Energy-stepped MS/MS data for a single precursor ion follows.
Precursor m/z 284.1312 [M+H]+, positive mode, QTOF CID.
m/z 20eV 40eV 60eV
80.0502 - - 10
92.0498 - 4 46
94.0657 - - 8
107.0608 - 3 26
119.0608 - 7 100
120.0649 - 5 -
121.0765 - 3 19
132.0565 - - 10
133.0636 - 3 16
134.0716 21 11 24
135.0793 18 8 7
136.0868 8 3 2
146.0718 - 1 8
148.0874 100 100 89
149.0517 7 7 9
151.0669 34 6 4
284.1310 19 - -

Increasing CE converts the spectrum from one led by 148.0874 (C8H10N3+) to one led by 119.0608 (C7H7N2+).
Formula:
C15H14FN5
Inferred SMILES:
Fc1cccc2[nH]c(CN3CCc4cncnc4C3)nc12
